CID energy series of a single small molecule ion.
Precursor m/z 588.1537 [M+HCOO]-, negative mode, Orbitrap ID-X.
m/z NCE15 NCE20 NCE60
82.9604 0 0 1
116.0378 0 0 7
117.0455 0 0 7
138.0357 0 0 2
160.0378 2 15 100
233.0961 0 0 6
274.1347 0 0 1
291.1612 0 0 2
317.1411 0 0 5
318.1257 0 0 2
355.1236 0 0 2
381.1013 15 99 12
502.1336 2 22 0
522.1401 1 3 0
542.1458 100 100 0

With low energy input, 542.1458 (C26H23F3N5O3S-) is the prominent product ion; with high energy input, 160.0378 (C7H5F3N-) is.
FRAGMENTS	542.1458 C26H23F3N5O3S-, 160.0378 C7H5F3N-
FORMULA	C26H24F3N5O3S
SMILES	NS(=O)(=O)c1ccc(-n2nc(CCCNC(=O)Nc3ccc(C(F)(F)F)cc3)cc2-c2ccccc2)cc1
NAME	PTUPB
